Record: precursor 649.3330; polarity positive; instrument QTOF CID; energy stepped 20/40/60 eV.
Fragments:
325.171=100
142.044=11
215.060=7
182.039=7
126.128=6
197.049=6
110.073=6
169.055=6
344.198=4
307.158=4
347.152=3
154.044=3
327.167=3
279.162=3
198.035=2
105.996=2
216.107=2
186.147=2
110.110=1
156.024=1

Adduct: [2M+H]+
Formula: C15H24N4O2S
Fragments: 197.049 C7H9N4OS+, 182.039 C7H8N3OS+, 169.055 C6H9N4S+, 142.044 C5H8N3S+, 126.128 C8H16N+
Smiles: C1CCC(NC(=O)C[S+]([O-])c2n[nH]c(C3CC3)n2)C(C)C1C
Name: 2-[(5-cyclopropyl-1H-1,2,4-triazol-3-yl)sulfinyl]-N-(2,3-dimethylcyclohexyl)acetamide
